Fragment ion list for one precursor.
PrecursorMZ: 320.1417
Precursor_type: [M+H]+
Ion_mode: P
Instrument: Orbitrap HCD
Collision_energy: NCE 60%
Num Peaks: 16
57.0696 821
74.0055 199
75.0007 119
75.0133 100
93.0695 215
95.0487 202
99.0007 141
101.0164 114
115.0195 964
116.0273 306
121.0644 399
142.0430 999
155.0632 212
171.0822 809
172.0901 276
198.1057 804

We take [M+H]+, so the intact neutral weighs 320.1417 - 1.0073 = 319.1344 Da.
The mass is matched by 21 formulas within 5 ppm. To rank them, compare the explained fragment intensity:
C9H18FN9OS +1.6 ppm, 100%
C16H21N3O2S -3.2 ppm, 100%
C11H22ClN7S -0.5 ppm, 91%
C14H20F3N3S +4.5 ppm, 91%
C13H19F2N3O4 +0.2 ppm, 78%
Coverage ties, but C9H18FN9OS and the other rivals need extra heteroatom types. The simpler C16H21N3O2S is right (-3.2 ppm; RDBE 8).
The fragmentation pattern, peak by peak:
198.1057 C9H16N3S+, loss of C7H6O2
171.0822 C7H13N3S+, loss of C9H9O2
142.0430 C5H8N3S+, loss of C11H14O2
121.0644 C8H9O+, loss of C8H13N3OS
116.0273 C3H6N3S+, loss of C13H16O2
115.0195 C3H5N3S+, loss of C13H17O2
57.0696 C4H9+, loss of C12H13N3O2S; butyl cation
Fragment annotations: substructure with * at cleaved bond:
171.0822 *Nc1nnc(CC(C)(C)C)s1
121.0644 *C(C)Oc1ccccc1
116.0273 *Cc1nnc(N*)s1
115.0195 *Cc1nnc(N*)s1
Note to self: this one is CC(Oc1ccccc1)C(=O)Nc1nnc(CC(C)(C)C)s1, C16H21N3O2S.
Any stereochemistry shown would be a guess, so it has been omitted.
